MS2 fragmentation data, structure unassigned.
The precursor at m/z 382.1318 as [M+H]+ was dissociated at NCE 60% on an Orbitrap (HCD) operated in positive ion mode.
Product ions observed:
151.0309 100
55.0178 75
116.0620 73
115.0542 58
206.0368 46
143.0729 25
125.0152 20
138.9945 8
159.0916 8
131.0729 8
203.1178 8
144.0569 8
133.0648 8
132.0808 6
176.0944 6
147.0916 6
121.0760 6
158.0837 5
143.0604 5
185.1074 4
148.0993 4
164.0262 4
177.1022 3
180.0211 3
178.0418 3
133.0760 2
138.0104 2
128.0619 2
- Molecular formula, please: C21H20ClN3O2
- SMILES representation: c12cc(NC(C)c3ncc(-c4ccc(Cl)cc4)o3)ccc1NC(=O)CCC2
